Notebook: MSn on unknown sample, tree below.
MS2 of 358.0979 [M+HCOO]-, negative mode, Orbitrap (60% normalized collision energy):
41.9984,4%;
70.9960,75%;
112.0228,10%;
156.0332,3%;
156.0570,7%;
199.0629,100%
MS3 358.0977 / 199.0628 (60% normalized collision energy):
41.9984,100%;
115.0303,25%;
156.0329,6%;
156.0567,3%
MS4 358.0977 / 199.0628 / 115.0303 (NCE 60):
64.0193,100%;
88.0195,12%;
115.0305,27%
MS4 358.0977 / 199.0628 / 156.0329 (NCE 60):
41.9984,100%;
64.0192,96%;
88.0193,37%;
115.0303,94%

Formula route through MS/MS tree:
C16H16N5O3S-, minus C6H9NO2S gives C10H7N4O-, minus CH3N2 gives C9H4N2O-
- Write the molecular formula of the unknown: C15H15N5OS
- Connectivity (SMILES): Cc1nc(-c2cccc(NC(=O)c3sc(C)nc3C)c2)n[nH]1
